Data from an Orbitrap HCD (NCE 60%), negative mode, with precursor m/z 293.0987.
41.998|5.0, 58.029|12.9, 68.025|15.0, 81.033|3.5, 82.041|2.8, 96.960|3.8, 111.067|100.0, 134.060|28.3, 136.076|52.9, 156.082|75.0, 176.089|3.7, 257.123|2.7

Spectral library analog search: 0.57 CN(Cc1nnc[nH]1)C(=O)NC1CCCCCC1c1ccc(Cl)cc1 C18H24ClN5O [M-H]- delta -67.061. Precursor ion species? [M+Cl]-. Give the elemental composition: C11H16F2N4O. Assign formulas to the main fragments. 136.076 C8H10NO-, 134.060 C8H8NO-, 111.067 C4H7N4-, 68.025 C2H2N3-, 58.029 C2H4NO-. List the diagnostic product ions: 41.998 = cyanate. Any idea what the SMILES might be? CN(Cc1ncn[nH]1)C(=O)C1CCC(F)(F)CC1.
